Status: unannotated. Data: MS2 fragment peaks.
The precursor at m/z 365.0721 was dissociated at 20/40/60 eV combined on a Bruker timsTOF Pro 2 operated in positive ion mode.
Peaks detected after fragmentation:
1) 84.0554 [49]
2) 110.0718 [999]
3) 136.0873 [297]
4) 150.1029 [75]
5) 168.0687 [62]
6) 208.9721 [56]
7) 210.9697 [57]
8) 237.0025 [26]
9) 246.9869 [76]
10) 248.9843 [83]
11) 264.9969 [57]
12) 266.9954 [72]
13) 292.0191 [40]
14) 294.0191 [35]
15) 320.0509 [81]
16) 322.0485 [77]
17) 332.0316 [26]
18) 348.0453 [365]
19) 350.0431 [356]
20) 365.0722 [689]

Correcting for [M+H]+, the parent compound comes out at 365.0721 - 1.0073 = 364.0648 Da.
Allowing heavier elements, C14H17BrN6O fits at +0.3 ppm (RDBE 9).
Fragment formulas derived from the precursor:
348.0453 C14H15BrN5O+, loss of ammonia (H3N)
320.0509 C13H15BrN5+, loss of formamide (or NH3 + CO) (CH3NO)
264.9969 C11H10BrN2O+, loss of C3H8N4
246.9869 C11H8BrN2+, loss of C3H10N4O
208.9721 C8H6BrN2+, loss of C6H12N4O
150.1029 C8H12N3+, loss of C6H6BrN3O
136.0873 C7H10N3+, loss of C7H8BrN3O
110.0718 C5H8N3+, loss of C9H10BrN3O
84.0554 C3H6N3+, loss of C11H12BrN3O
Identified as Cn1cnnc1C1CCCN(c2cc(Br)cnc2C(N)=O)C1 (molecular formula C14H17BrN6O).
